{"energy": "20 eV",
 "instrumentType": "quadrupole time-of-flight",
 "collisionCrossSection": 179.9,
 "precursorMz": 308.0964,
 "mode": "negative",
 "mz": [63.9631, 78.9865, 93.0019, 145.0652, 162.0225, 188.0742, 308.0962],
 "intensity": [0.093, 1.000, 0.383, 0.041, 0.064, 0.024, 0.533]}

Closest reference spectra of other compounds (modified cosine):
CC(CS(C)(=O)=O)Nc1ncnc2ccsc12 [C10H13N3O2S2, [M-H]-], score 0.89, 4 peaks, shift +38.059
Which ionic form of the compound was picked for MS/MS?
[M-H]-
Q: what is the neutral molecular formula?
C15H19NO4S
Structure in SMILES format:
Cc1cc2cc(C(=O)NC(C)CS(C)(=O)=O)oc2cc1C
